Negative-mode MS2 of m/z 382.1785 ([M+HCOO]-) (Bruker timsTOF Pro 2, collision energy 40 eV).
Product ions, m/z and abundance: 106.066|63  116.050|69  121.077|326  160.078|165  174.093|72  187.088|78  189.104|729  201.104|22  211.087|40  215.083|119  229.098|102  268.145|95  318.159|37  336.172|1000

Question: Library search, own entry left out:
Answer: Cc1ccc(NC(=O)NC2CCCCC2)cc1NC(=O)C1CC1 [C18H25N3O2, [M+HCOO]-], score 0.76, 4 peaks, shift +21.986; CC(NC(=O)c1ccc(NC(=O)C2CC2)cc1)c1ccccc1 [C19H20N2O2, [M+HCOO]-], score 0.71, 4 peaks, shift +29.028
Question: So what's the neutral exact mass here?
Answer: 337.1790
Question: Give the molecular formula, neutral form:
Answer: C20H23N3O2
Question: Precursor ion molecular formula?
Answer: C21H24N3O4-
Question: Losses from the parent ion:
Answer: CH2O2 (formic acid from the adduct) to 336.172
Question: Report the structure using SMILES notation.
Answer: Cc1ccccc1NCC(=O)NCc1cccc(NC(=O)C2CC2)c1
